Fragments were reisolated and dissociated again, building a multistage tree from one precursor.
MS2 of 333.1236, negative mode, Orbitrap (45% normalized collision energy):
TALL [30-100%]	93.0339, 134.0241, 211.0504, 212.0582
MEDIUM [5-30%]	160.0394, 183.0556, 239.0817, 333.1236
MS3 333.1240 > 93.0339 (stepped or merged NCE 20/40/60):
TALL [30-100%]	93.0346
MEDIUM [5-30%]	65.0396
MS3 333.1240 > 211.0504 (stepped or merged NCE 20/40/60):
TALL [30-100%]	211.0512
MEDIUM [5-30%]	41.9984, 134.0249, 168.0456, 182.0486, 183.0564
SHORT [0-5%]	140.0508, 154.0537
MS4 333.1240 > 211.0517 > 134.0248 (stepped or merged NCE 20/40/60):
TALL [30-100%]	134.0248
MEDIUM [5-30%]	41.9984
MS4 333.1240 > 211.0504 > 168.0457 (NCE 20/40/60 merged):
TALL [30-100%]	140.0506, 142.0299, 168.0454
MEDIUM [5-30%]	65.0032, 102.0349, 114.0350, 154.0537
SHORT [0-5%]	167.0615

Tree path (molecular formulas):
C20H17N2O3- -(C14H12N2O2)-> C6H5O-
C20H17N2O3- -(C8H10O)-> C12H7N2O2- -(C5H3N)-> C7H4NO2-
C20H17N2O3- -(C8H10O)-> C12H7N2O2- -(CHNO)-> C11H6NO-
{"adduct": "[M-H]-", "formula": "C20H18N2O3", "smiles": "O=C(Nc1cccc(OCCOc2ccccc2)c1)c1cccnc1", "name": "N-[3-(2-phenoxyethoxy)phenyl]nicotinamide"}
